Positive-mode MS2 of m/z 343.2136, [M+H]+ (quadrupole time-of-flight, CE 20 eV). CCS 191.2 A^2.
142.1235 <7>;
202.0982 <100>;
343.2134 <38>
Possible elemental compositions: C19H26N4O2 (+2.2 ppm), C19H34OS2 (+3.6 ppm), C14H26F4N4O (+6.0 ppm); 33 CHNOPSFCl formulas within 10 ppm
Determine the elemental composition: C19H26N4O2
What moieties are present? urea, benzene ring, pyrrolidine, imidazole
Putative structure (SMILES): O=C(NCCCc1nc2ccccc2[nH]1)N1CCC2(CCOCC2)C1
